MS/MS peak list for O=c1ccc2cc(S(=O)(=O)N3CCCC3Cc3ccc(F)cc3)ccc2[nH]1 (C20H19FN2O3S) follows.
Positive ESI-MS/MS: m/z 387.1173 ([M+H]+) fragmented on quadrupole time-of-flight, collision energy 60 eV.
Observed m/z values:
89.0395/24 101.0394/27 109.0457/35 116.0500/86 127.0424/398 128.0500/232 133.0525/62 134.0603/48
135.0616/65 144.0454/118 145.0530/999 150.0726/32 162.0557/153 178.1034/54
